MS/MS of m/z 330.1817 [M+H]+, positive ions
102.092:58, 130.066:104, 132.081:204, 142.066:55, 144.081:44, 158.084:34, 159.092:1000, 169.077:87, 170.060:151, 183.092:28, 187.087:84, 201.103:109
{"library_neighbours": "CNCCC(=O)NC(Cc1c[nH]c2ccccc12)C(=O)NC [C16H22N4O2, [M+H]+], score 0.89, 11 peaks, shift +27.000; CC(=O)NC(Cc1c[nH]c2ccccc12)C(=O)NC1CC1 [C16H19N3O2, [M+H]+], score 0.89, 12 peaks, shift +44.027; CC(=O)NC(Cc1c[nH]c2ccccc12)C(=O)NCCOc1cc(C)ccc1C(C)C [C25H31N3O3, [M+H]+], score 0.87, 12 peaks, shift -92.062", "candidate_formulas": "C18H23N3O3 (+1.5 ppm), C16H28NO4P (-3.6 ppm), C18H23F4N (-6.8 ppm); 35 CHNOPSFCl formulas within 10 ppm", "formula": "C18H23N3O3", "smiles": "CC(=O)NC(Cc1c[nH]c2ccccc12)C(=O)NCC1CCOC1", "instrument": "Bruker timsTOF Pro 2", "collision_energy": "40 eV", "ccs": "175.8"}
